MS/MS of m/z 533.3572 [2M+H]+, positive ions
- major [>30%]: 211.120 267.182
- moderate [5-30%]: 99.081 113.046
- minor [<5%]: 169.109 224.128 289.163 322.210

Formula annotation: C13H22N4O2
Assigned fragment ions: 267.182 C13H23N4O2+; 211.120 C9H15N4O2+; 113.046 C3H5N4O+
Enter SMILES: CC1(NC(=O)c2ncn(C(C)(C)C)n2)CCCOC1
MS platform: Bruker timsTOF Pro 2
Collision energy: 20/40/60 eV combined
Collision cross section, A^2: 236.4
